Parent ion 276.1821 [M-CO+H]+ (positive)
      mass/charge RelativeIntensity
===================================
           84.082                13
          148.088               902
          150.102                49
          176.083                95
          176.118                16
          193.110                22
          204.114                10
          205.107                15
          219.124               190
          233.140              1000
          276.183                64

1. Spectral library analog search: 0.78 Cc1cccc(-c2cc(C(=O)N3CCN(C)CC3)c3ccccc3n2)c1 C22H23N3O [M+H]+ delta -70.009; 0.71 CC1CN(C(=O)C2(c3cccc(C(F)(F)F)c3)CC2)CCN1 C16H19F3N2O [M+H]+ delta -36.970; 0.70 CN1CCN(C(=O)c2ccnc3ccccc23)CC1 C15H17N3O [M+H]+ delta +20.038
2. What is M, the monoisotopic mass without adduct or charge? 303.1695
3. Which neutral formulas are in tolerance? C15H21N5O2 (+0.7 ppm), C10H24F3N5S (-2.4 ppm), C12H25ClF3N3 (+2.7 ppm), C10H21F4N5O (+5.0 ppm); 14 CHNOPSFCl formulas within 10 ppm
4. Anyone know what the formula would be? C15H21N5O2
5. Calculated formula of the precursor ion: C14H22N5O+
6. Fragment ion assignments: 233.140 C12H17N4O+, 219.124 C11H15N4O+, 176.083 C9H10N3O+, 150.102 C8H12N3+, 148.088 C8H10N3+
7. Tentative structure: Cc1c(-c2cc(CN3CCCNC(=O)C3C)on2)cnn1C
8. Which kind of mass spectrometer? Bruker timsTOF Pro 2
9. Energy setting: 20 eV
10. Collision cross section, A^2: 170.9
